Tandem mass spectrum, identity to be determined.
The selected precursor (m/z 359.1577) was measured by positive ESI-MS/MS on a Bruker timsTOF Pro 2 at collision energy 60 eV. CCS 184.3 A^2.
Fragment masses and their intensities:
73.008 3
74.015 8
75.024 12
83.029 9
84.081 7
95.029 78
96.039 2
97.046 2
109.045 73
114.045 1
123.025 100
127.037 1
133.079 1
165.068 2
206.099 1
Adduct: [M+H]+
Formula: C20H20F2N2O2
Name: 4-fluoro-N-{1-[2-(3-fluorophenyl)acetyl]piperidin-4-yl}benzamide
Smiles: O=C(NC1CCN(C(=O)Cc2cccc(F)c2)CC1)c1ccc(F)cc1
